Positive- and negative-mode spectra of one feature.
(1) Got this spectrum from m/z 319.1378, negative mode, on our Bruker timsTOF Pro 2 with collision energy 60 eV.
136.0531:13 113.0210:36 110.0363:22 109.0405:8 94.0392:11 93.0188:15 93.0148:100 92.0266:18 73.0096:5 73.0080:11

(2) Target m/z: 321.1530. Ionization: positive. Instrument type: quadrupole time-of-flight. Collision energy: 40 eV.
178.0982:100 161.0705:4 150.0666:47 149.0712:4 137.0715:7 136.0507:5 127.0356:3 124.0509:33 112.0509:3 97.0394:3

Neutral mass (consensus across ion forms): 320.1451 from 319.1378 as [M-H]-; 320.1457 from 321.1530 as [M+H]+
formula	C16H18F2N4O
fragments	from the [M-H]- precursor, 136.0531 C6H6N3O-, 113.0210 C6H3F2-, 110.0363 C4H4N3O-, 93.0148 C6H2F-, 73.0080 C6H-
smiles	O=c1[nH]ccnc1N1CCCC(NCc2cc(F)ccc2F)C1
